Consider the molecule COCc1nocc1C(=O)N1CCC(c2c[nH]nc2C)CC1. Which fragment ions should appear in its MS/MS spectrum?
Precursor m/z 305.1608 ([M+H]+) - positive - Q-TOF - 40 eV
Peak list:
121.0765,1.00 = C7H9N2+|187.0984,0.98 = C10H11N4+|135.0920,0.80 = C8H11N2+|122.0736,0.67|132.0567,0.59|107.0611,0.58 = C6H7N2+|273.1354,0.47 = C14H17N4O2+|215.0935,0.47 = C11H11N4O+|95.0612,0.44 = C5H7N2+|148.0876,0.43 = C8H10N3+|215.1298,0.41 = C12H15N4+|161.0821,0.41
Ion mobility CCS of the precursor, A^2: 173.6
